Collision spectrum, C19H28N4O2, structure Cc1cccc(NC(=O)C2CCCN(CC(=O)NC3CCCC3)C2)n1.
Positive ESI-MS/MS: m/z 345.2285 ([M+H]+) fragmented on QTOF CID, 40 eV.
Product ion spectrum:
242.129:4[C14H16N3O+] 232.145:8[C13H18N3O+] 203.119:10[C12H15N2O+] 201.103:9[C12H13N2O+] 175.088:4[C10H11N2O+] 152.071:21[C8H10NO2+] 135.056:5[C7H7N2O+] 124.076:100[C7H10NO+] 121.077:22[C7H9N2+] 109.077:20[C6H9N2+] 96.082:6[C6H10N+]
